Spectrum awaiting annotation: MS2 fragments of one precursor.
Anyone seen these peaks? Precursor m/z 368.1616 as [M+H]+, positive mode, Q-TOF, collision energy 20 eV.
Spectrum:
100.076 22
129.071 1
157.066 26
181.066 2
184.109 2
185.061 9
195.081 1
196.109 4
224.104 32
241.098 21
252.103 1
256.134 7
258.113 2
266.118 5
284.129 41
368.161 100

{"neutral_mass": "367.1532", "formula": "C20H21N3O4", "rdbe": "12", "smiles": "c1cc2ccccc2cc1OCC(=O)N1CC(OC)CC1c1nnc(C)o1", "name": "1-[(2R,4R)-4-methoxy-2-(5-methyl-1,3,4-oxadiazol-2-yl)pyrrolidin-1-yl]-2-(naphthalen-2-yloxy)ethan-1-one"}
